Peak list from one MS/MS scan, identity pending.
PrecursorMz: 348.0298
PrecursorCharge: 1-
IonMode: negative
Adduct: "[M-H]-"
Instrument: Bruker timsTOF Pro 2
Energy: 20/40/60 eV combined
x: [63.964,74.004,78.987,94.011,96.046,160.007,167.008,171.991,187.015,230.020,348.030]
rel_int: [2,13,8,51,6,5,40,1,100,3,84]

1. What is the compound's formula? C12H13F2N3O3S2
2. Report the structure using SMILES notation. Cn1nc(C(F)F)c2cc(C(=O)NC3CCS(=O)(=O)C3)sc21
3. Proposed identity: 3-(difluoromethyl)-N-(1,1-dioxo-1lambda6-thiolan-3-yl)-1-methyl-1H-thieno[2,3-c]pyrazole-5-carboxamide
